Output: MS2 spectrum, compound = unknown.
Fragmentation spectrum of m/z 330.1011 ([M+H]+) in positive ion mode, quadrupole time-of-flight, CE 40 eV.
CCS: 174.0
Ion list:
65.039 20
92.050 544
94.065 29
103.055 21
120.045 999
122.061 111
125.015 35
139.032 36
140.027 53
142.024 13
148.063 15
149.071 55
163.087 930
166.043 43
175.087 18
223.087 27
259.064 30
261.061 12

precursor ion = C17H17ClN3O2+
fragments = 163.087 C9H11N2O+; 120.045 C7H6NO+; 92.050 C6H6N+
diagnostic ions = 125.015 = chlorobenzyl
formula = C17H16ClN3O2
smiles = Cc1cncc(C(=O)N2CCNC(=O)C2c2ccccc2Cl)c1
